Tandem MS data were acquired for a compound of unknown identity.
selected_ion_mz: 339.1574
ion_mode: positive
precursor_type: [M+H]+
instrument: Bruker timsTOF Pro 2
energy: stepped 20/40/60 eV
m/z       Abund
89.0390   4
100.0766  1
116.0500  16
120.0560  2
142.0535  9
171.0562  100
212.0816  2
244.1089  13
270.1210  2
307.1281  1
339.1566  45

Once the [M+H]+ adduct is accounted for, M = 339.1574 - 1.0073 = 338.1501 Da.
Entry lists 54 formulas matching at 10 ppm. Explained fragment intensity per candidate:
C14H19FN6O3 -0.4 ppm, 97%
C15H23N4O3P -1.9 ppm, 97%
C17H18N6O2 +3.0 ppm, 100%
C12H19ClN10 +5.5 ppm, 97%
On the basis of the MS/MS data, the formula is C17H18N6O2 (+3.0 ppm; 12 rings and double bonds).
Diagnostic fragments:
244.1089 C13H14N3O2+, loss of C4H5N3
171.0562 C10H7N2O+, loss of C7H12N4O
142.0535 C9H6N2+, loss of C8H13N4O2
Fragment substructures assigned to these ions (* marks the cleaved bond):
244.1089 *C(CN(*)C(=O)c1ccn(-c2ccccc2)n1)OC
171.0562 *C(=O)c1ccn(-c2ccccc2)n1
142.0535 *c1ccn(-c2ccccc2)n1
Spectrum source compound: O=C(c1ccn(-c2ccccc2)n1)N1CC(OC)CC1c1ncn[nH]1, C17H18N6O2.
